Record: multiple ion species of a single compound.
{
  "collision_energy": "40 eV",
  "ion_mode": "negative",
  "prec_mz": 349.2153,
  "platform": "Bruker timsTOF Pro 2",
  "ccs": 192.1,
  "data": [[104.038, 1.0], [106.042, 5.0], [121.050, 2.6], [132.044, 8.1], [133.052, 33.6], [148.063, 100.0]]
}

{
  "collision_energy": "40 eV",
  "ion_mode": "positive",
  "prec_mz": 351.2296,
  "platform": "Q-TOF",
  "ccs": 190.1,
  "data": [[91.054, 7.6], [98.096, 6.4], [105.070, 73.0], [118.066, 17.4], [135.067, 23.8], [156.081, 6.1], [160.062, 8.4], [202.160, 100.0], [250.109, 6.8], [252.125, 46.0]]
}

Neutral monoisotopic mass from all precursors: 350.2226 from 349.2153 as [M-H]-, 350.2223 from 351.2296 as [M+H]+.
Formula: C20H26N6
Fragments: from the [M+H]+ precursor, 252.125 C14H14N5+; 202.160 C14H20N+; 135.067 C6H7N4+; 118.066 C8H8N+; 105.070 C8H9+
Smiles: Cc1nnc2ccc(NCc3ccccc3CN3CCCC(C)C3)nn12
